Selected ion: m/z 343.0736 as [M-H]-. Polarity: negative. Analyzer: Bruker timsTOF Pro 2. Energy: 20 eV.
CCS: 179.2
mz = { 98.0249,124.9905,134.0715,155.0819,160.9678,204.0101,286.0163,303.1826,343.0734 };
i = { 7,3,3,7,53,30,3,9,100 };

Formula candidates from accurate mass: C14H18Cl2N4O2 (+0.6 ppm), C9H20N4O6S2 (-4.5 ppm), C11H15F3N2O7 (-6.6 ppm); 110 CHNOPSFCl formulas within 10 ppm. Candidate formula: C14H18Cl2N4O2. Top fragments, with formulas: 204.0101 C7H8Cl2N3-; 160.9678 C5H3Cl2N2-; 155.0819 C7H11N2O2-; 98.0249 C4H4NO2-. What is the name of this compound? N-{2-[(3,5-dichloropyridin-2-yl)amino]ethyl}-1-ethyl-5-oxopyrrolidine-3-carboxamide. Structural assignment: CCN1CC(C(=O)NCCNc2ncc(Cl)cc2Cl)CC1=O.
